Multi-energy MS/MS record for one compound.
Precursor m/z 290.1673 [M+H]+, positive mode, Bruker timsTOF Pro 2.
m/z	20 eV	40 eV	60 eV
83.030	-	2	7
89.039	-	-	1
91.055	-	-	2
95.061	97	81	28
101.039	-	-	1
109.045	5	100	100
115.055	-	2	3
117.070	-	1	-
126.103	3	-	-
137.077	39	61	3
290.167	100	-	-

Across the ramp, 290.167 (C16H21FN3O+) is the base peak at the low end and 109.045 (C7H6F+) at the high end.
Predicted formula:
C16H20FN3O
Structural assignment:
CN(Cc1nccn1C)C(=O)C(C)(C)c1ccccc1F
